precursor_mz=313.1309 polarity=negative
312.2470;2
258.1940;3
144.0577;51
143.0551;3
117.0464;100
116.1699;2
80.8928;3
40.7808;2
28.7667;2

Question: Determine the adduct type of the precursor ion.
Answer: [M-H]-
Question: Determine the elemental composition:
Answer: C16H18N4O3
Question: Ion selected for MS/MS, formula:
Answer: C16H17N4O3-
Question: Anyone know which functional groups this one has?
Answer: carboxylic acid; amide; benzene ring; piperidine
Question: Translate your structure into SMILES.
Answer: c1cccc(-n2cnc(C(=O)N3CCCC(C)(C(=O)O)C3)n2)c1
Question: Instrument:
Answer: Bruker timsTOF Pro 2
Question: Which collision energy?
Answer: 60 eV
Question: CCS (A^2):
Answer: 184.5
